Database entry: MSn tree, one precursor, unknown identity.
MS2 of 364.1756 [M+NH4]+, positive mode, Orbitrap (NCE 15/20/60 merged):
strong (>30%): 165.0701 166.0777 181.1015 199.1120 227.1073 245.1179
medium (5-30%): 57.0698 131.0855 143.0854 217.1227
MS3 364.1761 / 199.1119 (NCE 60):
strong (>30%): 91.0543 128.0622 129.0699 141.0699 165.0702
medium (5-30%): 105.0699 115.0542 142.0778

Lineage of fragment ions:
C19H26NO6+, minus C5H11NO5 gives C14H15O+
1. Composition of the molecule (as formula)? C19H22O6
2. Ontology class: Prenol lipids / Terpene lactones
3. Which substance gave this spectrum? Cynaropicrin
4. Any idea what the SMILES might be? C1(=C)C(O)CC2C(=C)CC(OC(=O)C(=C)CO)C3C(=C)C(=O)OC3C12
